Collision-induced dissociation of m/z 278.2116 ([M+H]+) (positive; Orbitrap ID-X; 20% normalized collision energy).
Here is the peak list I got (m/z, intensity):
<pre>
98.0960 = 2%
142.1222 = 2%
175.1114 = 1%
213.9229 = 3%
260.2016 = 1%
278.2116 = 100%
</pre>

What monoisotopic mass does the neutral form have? 277.2042. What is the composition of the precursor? C17H28NO2+. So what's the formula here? C17H27NO2. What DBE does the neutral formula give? 5. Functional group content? alcohol; tertiary amine; benzene ring; piperidine. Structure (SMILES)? CCCc1ccc(OCC(O)CN2CCCCC2)cc1.
